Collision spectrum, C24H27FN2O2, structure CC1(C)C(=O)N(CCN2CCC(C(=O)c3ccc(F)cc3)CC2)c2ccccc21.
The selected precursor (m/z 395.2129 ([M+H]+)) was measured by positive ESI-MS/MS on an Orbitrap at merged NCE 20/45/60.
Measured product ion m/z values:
118.065=131;123.024=29;130.065=24;131.073=61;132.081=51;144.081=36;145.089=196;160.112=999;173.084=68;188.107=745;234.129=25;395.213=717
